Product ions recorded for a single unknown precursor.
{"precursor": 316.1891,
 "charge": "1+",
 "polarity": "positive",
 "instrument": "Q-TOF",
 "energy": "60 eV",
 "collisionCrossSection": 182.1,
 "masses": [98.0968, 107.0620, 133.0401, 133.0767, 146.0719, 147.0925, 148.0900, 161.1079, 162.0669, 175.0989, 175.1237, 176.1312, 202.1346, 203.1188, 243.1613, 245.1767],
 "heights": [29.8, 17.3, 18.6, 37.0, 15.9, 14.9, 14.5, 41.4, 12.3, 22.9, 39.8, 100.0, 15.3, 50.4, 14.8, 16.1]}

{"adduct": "[M+H]+", "neutral_mass": "315.1808", "precursor_ion": "C15H22N7O+", "fragments": "203.1188 C12H15N2O+; 176.1312 C11H16N2+; 175.1237 C11H15N2+; 161.1079 C10H13N2+; 133.0767 C8H9N2+", "formula": "C15H21N7O", "rdbe": "9", "groups": "amide, pyridine, piperidine", "smiles": "CC1CCN(c2ccc(C(=O)NCCn3ncnn3)cn2)CC1"}
